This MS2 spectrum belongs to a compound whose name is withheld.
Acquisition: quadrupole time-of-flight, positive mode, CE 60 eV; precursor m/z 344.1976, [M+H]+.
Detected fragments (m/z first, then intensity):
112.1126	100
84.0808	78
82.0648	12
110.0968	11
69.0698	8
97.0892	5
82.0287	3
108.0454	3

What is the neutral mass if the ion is [M+H]+? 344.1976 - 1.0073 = 343.1903 Da.
Formula: C19H25N3O3, +2.1 ppm, RDBE 9 (one of 40 candidates at 10 ppm).
Fragment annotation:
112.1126 C7H14N+, loss of C12H12N2O3
110.0968 C7H12N+, loss of C12H14N2O3
97.0892 C6H11N+, loss of C13H15N2O3
84.0808 C5H10N+, loss of C14H16N2O3; tetrahydropyridinium (piperidine type)
82.0648 C5H8N+, loss of C14H18N2O3
82.0287 C4H4NO+, loss of C15H22N2O2
69.0698 C5H9+, loss of C14H17N3O3
Identified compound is N-(1-ethylpiperidin-4-yl)-N-(2-methoxyphenyl)-3-methyl-1,2-oxazole-5-carboxamide; C19H25N3O3; CCN1CCC(N(C(=O)c2cc(C)no2)c2ccccc2OC)CC1
